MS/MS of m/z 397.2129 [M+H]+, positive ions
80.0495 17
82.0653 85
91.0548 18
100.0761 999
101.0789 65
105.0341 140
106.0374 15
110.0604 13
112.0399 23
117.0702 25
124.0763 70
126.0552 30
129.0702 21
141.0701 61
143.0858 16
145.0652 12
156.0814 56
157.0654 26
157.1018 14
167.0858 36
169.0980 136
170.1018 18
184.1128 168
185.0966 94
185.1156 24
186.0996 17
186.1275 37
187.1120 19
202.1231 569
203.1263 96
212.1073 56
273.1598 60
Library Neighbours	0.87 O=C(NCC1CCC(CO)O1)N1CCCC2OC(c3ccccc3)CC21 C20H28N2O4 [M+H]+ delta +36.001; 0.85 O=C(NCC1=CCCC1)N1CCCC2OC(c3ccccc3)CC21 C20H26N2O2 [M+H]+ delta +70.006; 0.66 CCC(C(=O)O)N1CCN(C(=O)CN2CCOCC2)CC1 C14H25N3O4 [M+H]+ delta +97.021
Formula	C23H28N2O4
Fragments	202.1231 C13H16NO+, 184.1128 C13H14N+, 100.0761 C5H10NO+
Smiles	COc1ccc(OCCNC(=O)N2CCCC3OC(c4ccccc4)CC32)cc1
Instrument	Bruker timsTOF Pro 2
Collision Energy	40 eV
Ccs	201.9
